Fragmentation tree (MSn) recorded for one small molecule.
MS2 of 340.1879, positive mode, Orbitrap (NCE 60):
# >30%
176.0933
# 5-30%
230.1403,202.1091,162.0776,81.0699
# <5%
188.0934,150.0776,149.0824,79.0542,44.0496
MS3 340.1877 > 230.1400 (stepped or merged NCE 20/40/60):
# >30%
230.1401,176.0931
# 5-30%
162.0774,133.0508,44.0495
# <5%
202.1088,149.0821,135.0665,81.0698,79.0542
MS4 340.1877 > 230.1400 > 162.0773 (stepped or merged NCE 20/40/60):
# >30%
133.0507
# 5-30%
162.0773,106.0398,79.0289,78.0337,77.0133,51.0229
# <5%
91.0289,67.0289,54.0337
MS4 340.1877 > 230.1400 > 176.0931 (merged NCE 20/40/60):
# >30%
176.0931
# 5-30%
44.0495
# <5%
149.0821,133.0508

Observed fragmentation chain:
C17H22N7O+ -(C5H6N2O)-> C12H16N5+ -(C5H8)-> C7H8N5+
C17H22N7O+ -(C5H6N2O)-> C12H16N5+ -(C4H6)-> C8H10N5+
Precursor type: [M+H]+
Formula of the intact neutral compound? C17H21N7O
Structure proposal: Cc1cnc(OCC2CCCN(c3ncnc4c3cnn4C)C2)nc1
